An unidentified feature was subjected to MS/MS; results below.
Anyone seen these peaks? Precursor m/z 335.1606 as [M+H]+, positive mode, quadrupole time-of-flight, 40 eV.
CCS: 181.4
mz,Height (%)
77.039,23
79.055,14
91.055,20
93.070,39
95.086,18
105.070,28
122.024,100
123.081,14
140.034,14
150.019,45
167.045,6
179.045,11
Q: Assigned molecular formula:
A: C17H22N2O5
Q: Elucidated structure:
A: CCOC1CC(NC(=O)c2ccc(C(=O)O)cn2)C12CCOCC2
